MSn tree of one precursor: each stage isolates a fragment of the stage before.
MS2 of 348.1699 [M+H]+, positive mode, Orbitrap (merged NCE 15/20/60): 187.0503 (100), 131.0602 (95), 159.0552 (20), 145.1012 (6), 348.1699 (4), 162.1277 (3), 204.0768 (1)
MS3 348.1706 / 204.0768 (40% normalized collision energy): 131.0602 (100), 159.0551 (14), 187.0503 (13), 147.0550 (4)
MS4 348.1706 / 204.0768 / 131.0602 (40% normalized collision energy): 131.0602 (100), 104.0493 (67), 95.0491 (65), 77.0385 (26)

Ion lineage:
C21H22N3O2+, minus C11H12 gives C10H10N3O2+, minus C2H3NO2 gives C8H7N2+
Question: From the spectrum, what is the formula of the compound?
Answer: C21H21N3O2
Question: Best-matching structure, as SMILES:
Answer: CC1(C)CN(C(=O)Cn2c(=O)cnc3ccccc32)C1c1ccccc1
